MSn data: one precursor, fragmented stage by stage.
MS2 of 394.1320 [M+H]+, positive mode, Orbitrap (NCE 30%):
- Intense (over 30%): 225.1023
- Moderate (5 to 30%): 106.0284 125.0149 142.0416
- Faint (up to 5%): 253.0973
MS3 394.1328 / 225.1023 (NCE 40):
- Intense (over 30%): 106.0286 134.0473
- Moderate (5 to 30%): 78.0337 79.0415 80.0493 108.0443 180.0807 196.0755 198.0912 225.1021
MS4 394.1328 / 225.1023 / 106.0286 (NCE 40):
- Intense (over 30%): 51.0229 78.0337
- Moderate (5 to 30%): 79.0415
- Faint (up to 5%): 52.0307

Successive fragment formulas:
C22H21ClN3O2+, minus C8H8ClNO gives C14H13N2O+, minus C8H9N gives C6H4NO+
1. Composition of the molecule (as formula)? C22H20ClN3O2
2. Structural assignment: O=C(NC(Cc1ccccc1)C(=O)NCc1ccccc1Cl)c1cccnc1
